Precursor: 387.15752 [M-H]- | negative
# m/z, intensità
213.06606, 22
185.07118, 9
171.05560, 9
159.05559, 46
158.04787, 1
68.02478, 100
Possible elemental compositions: C21H20N6O2 (+0.1 ppm), C19H30FO3PS (+2.7 ppm), C20H33ClOS2 (-3.4 ppm); 54 CHNOPSFCl formulas within 5 ppm. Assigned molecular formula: C21H20N6O2. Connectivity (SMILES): O=C(CCCc1nc(=O)c2ccccc2[nH]1)Nc1ccc(Cn2cncn2)cc1. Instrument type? Orbitrap ID-X. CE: NCE 60.
